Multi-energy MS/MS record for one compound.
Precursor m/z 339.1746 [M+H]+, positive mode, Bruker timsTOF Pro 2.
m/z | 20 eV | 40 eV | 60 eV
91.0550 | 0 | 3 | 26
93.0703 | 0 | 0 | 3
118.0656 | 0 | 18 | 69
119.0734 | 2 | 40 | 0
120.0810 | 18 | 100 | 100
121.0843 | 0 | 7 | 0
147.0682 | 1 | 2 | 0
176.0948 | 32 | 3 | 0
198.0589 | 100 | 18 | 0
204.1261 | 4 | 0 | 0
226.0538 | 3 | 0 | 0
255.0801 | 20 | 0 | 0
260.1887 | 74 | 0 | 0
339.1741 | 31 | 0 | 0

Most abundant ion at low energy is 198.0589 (C9H12NO2S+); at high energy it is 120.0810 (C8H10N+).
Q: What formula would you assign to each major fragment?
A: 260.1887 C16H24N2O+; 255.0801 C11H15N2O3S+; 198.0589 C9H12NO2S+; 176.0948 C10H12N2O+; 120.0810 C8H10N+; 119.0734 C8H9N+; 118.0656 C8H8N+; 91.0550 C7H7+
Q: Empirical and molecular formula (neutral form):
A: C17H26N2O3S
Q: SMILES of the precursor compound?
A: Cc1ccccc1N(CC(=O)N1CC(C)(C)C1(C)C)S(C)(=O)=O
Q: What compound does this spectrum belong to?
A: N-(2-methylphenyl)-N-[2-oxo-2-(2,2,3,3-tetramethylazetidin-1-yl)ethyl]methanesulfonamide
